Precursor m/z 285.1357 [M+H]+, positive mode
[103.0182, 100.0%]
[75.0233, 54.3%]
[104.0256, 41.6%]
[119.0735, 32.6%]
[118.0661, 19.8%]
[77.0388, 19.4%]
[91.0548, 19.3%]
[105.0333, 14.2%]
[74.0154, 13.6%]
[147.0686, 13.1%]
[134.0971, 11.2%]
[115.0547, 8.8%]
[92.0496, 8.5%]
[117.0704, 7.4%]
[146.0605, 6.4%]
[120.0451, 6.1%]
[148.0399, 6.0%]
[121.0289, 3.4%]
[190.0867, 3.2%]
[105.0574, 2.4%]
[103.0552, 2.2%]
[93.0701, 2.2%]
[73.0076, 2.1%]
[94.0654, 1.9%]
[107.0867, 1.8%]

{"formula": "C15H16N4O2", "fragments": "119.0735 C8H9N+, 118.0661 C8H8N+, 105.0333 C7H5O+, 104.0256 C5H2N3+, 103.0182 C7H3O+, 91.0548 C7H7+, 77.0388 C6H5+, 75.0233 C6H3+", "diagnostic_ions": "105.0333 = benzoyl, 77.0388 = phenyl", "smiles": "CC(C)NC(=O)c1ccc(C(=O)Nc2cnccn2)cc1", "name": "N1-(propan-2-yl)-N4-(pyrazin-2-yl)benzene-1,4-dicarboxamide", "instrument": "Bruker timsTOF Pro 2", "collision_energy": "60 eV", "ccs": "177.2"}
